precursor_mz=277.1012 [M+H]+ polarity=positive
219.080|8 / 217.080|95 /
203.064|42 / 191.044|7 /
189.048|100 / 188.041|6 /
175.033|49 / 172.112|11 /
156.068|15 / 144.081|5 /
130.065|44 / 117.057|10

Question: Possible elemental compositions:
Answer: C22H12 (+0.1 ppm), C14H13F5 (+0.7 ppm), C14H16N2O2S (+2.4 ppm), C9H11F3N6O (-2.6 ppm), C10H16N2O7 (-6.6 ppm); 36 CHNOPSFCl formulas within 10 ppm
Question: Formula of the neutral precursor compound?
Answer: C14H16N2O2S
Question: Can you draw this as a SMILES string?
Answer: CC(C)c1ccc(-n2ccnc2SCC(=O)O)cc1
Question: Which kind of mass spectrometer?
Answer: Bruker timsTOF Pro 2
Question: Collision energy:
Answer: 40 eV
Question: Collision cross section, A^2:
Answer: 165.8
